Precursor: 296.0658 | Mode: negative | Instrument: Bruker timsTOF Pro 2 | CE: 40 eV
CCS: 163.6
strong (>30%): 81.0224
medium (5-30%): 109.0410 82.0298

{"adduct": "[M-H]-", "neutral_mass": "297.0725", "candidate_formulas": "C8H16FN5O2S2 (+0.4 ppm), C13H10F3N3O2 (+1.9 ppm), C10H11N5O6 (+7.2 ppm), C10H14F3N3O2S (-9.4 ppm); 44 CHNOPSFCl formulas within 10 ppm", "formula": "C13H10F3N3O2", "precursor_ion": "C13H9F3N3O2-", "fragments": "109.0410 C5H5N2O-", "groups": "amide; benzene ring; trifluoromethyl", "smiles": "O=C(Cn1ncccc1=O)Nc1ccc(C(F)(F)F)cc1"}
